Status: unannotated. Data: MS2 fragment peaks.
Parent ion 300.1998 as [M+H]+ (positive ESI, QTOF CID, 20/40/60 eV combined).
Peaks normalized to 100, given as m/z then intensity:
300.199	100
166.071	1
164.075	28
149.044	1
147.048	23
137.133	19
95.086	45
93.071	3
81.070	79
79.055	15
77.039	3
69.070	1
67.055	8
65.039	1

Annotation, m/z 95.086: C7H11+. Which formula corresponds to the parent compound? C16H29NO2S. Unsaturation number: 3. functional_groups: secondary amine. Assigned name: 4-[({spiro[4.5]decan-1-yl}amino)methyl]-1lambda6-thiane-1,1-dione. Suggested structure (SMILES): O=S1(=O)CCC(CNC2CCCC23CCCCC3)CC1.
